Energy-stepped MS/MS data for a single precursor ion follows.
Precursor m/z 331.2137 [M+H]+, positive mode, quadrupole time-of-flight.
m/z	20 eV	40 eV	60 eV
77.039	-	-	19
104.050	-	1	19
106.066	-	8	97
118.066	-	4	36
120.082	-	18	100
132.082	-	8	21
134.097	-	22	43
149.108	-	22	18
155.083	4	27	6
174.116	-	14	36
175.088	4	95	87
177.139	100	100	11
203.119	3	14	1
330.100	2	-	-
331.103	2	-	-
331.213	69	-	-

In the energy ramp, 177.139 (C11H17N2+) starts as the base peak and 120.082 (C8H10N+) ends as it.
Q: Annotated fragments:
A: 203.119 C12H15N2O+, 177.139 C11H17N2+, 175.088 C10H11N2O+, 174.116 C11H14N2+, 155.083 C7H11N2O2+, 149.108 C9H13N2+, 134.097 C9H12N+, 132.082 C9H10N+
Q: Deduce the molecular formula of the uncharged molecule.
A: C18H26N4O2
Q: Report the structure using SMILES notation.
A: CC1(CNC(=O)N2CCCN(c3ccccc3)CC2)CCC(=O)N1
